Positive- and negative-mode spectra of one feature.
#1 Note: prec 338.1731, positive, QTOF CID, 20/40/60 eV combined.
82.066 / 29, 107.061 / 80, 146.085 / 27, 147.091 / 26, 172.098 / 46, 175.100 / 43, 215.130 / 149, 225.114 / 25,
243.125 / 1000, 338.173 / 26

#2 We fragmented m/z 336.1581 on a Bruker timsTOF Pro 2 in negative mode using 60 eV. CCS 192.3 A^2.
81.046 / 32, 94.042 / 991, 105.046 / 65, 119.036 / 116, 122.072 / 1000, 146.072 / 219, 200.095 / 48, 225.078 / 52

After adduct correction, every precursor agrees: 337.1658 from 338.1731 as [M+H]+; 337.1654 from 336.1581 as [M-H]-.
FORMULA	C17H19N7O
FRAGMENTS	from the [M+H]+ precursor, 243.125 C13H15N4O+, 215.130 C12H15N4+, 175.100 C9H11N4+, 107.061 C6H7N2+
SMILES	Cc1cc(C)nc(-n2cc(C(=O)Nc3ccnnc3)c(C(C)C)n2)n1
